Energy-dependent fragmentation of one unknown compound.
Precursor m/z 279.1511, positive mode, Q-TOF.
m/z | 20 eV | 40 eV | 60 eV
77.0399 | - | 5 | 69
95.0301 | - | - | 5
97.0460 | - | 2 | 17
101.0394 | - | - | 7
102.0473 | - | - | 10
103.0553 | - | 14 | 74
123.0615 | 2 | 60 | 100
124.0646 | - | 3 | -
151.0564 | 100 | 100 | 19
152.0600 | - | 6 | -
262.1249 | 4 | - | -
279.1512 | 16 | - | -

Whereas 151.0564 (C9H8FO+) is the most intense fragment under gentle conditions, 123.0615 (C8H8F+) prevails under harsh ones.
- Ion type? [M+H]+
- Peak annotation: 151.0564 C9H8FO+, 123.0615 C8H8F+
- So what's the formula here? C15H19FN2O2
- Please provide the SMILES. Cc1cc(C(=O)N2CC(C)C(C(N)=O)C2)cc(C)c1F
